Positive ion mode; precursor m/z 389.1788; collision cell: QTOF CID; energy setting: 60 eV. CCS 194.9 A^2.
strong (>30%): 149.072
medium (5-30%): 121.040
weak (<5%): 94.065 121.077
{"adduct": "[M+H]+", "formula": "C20H22F2N4O2", "fragments": "121.040 C6H5N2O+", "groups": "amide; lactam; benzene ring; pyrazole; aryl fluoride", "smiles": "O=C(NC1CCCN(Cc2ccc(F)cc2F)C1=O)c1cnn2c1CCCC2"}
